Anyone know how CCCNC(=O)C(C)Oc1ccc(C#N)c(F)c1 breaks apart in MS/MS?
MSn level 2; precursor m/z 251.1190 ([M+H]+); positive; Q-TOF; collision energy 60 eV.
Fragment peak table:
{72.0434, 8%} [C3H6NO+]; {83.0299, 10%} [C5H4F+]; {86.0601, 50%} [C4H8NO+]; {89.0379, 16%}; {99.0110, 8%}; {100.0185, 100%} [C7H2N+]; {109.0433, 9%} [C7H6F+]; {120.0247, 43%} [C7H3FN+]; {126.0328, 6%} [C9H4N+]; {134.0385, 8%} [C8H5FN+]
CCS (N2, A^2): 164.5
